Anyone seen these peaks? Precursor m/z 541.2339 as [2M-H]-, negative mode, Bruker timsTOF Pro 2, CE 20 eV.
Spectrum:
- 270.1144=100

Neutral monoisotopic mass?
271.1208
Provide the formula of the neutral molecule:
C16H17NO3
